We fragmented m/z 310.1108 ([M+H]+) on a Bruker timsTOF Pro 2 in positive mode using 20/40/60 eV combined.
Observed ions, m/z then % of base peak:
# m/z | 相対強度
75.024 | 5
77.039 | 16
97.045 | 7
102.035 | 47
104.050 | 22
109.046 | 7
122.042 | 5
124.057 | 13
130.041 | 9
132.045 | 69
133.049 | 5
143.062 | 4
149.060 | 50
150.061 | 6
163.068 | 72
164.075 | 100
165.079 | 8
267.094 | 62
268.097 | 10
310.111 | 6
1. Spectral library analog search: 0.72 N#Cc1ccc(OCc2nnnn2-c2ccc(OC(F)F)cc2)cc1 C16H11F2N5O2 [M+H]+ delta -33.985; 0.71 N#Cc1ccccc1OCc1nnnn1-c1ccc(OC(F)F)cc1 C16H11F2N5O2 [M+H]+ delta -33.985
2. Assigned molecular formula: C16H12FN5O
3. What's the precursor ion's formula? C16H13FN5O+
4. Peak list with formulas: 132.045 C8H6NO+, 109.046 C7H6F+, 97.045 C6H6F+
5. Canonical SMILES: Cc1ccc(F)c(-n2nnnc2COc2ccccc2C#N)c1
